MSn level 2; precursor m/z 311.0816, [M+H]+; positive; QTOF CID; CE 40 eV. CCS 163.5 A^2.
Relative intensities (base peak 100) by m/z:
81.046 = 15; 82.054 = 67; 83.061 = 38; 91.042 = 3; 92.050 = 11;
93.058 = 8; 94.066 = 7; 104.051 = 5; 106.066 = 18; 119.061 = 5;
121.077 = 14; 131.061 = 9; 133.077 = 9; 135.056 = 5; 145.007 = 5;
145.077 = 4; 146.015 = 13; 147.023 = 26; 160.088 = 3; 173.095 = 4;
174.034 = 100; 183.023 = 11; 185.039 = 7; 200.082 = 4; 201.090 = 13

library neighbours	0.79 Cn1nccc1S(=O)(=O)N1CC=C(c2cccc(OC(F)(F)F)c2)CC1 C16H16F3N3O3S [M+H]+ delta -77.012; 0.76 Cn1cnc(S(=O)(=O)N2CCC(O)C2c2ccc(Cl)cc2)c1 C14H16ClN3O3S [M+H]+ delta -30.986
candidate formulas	C14H15ClF4O (-1.4 ppm), C13H20Cl2O4 (+1.5 ppm), C12H14N4O4S (+2.4 ppm), C14H12F2N2O4 (-7.1 ppm); 65 CHNOPSFCl formulas within 10 ppm
formula	C12H14N4O4S
fragments	174.034 C5H8N3O2S+; 106.066 C7H8N+; 83.061 C4H7N2+; 82.054 C4H6N2+; 81.046 C4H5N2+
groups	carboxylic acid; sulfonamide; pyridine; imidazole
smiles	Cn1cnc(S(=O)(=O)NCCc2cccc(C(=O)O)n2)c1
